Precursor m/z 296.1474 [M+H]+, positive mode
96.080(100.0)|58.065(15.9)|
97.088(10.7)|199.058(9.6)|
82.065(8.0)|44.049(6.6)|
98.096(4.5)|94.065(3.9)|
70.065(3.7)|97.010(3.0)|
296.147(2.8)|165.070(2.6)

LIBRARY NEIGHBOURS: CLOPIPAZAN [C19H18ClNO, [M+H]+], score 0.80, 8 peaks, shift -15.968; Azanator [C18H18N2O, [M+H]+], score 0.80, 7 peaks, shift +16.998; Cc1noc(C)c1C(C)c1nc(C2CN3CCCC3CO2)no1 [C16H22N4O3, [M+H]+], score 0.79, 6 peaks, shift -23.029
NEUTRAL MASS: 295.1395
CANDIDATE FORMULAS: C19H21NS (+2.2 ppm), C9H22N5O4P (-2.8 ppm), C10H22ClN5O3 (-3.4 ppm), C9H19F2N7S (+3.6 ppm), C11H25N3O2S2 (+4.4 ppm); 9 CHNOPSFCl formulas within 5 ppm
FORMULA: C19H21NS
CLASS: Organoheterocyclic compounds > Cycloheptathiophenes
GROUPS: tertiary amine, benzene ring, thiophene
SMILES: CN1CCC(=C2c3ccccc3CCc3sccc32)CC1
NAME: Pizotifen
INSTRUMENT: Orbitrap ID-X
COLLISION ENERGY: NCE 45%
